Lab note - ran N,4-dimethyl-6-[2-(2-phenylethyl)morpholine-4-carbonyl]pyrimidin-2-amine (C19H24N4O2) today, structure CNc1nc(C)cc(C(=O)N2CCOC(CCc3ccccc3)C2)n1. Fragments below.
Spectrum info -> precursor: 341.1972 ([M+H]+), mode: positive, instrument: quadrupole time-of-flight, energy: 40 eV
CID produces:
  Ion m/z         I
-------------------
  341.198        77
  193.110       132
  131.086       243
  124.088       100
  122.072      1000
   95.061       495
   91.055       150
   81.046       114
CCS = 181.1
